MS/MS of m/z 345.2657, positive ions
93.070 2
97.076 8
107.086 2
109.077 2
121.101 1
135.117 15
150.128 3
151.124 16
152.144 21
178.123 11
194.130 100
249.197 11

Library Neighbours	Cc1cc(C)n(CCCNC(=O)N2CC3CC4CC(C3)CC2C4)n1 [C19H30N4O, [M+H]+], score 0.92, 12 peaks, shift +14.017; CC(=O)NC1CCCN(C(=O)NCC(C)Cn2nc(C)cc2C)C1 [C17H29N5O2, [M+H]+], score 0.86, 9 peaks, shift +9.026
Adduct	[M+H]+
Neutral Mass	344.2576
Formula	C20H32N4O
Smiles	Cc1cc(C)n(CC(C)CNC(=O)N2CC3CC4CC(C3)CC2C4)n1
Instrument	Bruker timsTOF Pro 2
Collision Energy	40 eV
Ccs	189.5
